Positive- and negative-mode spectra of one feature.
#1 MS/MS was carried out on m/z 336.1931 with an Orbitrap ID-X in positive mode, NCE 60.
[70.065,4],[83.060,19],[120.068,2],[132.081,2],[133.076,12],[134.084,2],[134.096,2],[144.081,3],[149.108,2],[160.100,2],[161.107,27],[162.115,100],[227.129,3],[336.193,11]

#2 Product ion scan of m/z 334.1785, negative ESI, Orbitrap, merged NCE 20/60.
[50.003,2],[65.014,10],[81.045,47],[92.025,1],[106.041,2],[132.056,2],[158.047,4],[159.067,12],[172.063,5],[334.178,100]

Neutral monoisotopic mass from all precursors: 335.1858 from 336.1931 as [M+H]+; 335.1858 from 334.1785 as [M-H]-.
Q: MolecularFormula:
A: C18H21N7
Q: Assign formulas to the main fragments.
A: from the [M-H]- precursor, 172.063 C8H6N5-; 159.067 C8H7N4-; 158.047 C7H4N5-; 81.045 C4H5N2-; 65.014 C3HN2-
Q: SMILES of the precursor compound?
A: Cc1nccn1-c1cc(NCc2ccnc(N3CCCC3)c2)ncn1
